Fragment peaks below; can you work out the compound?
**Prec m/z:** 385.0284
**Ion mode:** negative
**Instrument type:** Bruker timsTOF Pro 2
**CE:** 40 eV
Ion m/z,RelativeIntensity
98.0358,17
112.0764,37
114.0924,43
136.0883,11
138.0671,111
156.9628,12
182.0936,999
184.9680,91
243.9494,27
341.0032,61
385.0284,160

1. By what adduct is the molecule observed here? [M-H]-
2. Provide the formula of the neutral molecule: C15H16Cl2N4O2S
3. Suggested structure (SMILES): CN(CC1CC(O)C1)C(=O)Nc1nnc(-c2cc(Cl)cc(Cl)c2)s1
4. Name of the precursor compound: 1-[5-(3,5-dichlorophenyl)-1,3,4-thiadiazol-2-yl]-3-methyl-3-{[(1s,3s)-3-hydroxycyclobutyl]methyl}urea
